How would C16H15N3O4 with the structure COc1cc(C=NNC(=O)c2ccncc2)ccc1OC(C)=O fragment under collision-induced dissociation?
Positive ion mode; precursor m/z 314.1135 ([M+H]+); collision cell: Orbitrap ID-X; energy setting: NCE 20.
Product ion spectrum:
**> 30 %** 272.1029 [C14H14N3O3+], 314.1135 [C16H16N3O4+]
**5–30 %** 123.0552 [C6H7N2O+], 80.0493 [C5H6N+], 150.0548 [C8H8NO2+]
